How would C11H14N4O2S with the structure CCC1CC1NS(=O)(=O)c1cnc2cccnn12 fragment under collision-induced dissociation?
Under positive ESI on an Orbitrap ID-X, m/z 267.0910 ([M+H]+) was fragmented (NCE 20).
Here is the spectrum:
84.081: 3, 120.056: 23, 166.007: 3, 184.018: 3, 199.028: 22, 267.091: 100
